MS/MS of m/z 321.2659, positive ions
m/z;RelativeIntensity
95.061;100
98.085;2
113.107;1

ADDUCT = [M+H]+
NEUTRAL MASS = 320.2576
FORMULA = C18H32N4O
FRAGMENTS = 95.061 C5H7N2+
RDBE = 5
GROUPS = alcohol, tertiary amine, pyrazole
SMILES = n1cc(CN2CCCN(CC(O)C3CCCCC3)CC2)cn1C
INSTRUMENT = Bruker timsTOF Pro 2
COLLISION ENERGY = 40 eV
CCS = 182.5
